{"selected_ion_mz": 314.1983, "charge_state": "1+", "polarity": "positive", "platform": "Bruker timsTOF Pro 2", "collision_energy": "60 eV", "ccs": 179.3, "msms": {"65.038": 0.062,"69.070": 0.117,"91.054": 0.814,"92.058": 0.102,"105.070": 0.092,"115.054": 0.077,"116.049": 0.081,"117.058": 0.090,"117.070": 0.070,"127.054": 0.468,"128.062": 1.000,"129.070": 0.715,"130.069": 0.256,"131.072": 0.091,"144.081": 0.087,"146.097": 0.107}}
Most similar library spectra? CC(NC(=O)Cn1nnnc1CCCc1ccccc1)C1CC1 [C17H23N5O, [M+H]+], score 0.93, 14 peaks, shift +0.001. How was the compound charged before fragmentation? [M+H]+. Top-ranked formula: C17H23N5O. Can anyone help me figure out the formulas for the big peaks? 105.070 C8H9+; 91.054 C7H7+; 69.070 C5H9+. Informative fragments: 91.054 = benzyl/tropylium. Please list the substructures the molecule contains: amide, benzene ring. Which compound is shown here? N-(cyclobutylmethyl)-2-[5-(3-phenylpropyl)-1H-1,2,3,4-tetrazol-1-yl]acetamide. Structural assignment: O=C(Cn1nnnc1CCCc1ccccc1)NCC1CCC1.
